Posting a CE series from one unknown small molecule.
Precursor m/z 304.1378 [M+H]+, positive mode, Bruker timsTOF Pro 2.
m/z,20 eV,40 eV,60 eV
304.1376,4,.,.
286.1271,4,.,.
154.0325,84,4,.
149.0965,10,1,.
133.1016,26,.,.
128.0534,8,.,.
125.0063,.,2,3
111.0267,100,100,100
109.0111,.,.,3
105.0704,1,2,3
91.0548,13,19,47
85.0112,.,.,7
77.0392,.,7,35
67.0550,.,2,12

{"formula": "C17H21NO2S", "smiles": "CC(c1ccccc1)C(C)(O)C(=O)NCCc1cccs1"}
